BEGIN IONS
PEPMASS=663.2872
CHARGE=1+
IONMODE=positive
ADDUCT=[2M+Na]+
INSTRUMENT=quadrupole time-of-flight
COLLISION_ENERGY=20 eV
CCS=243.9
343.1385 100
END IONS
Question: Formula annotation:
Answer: C15H20N4O4
Question: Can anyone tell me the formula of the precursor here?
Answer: C30H40N8NaO8+
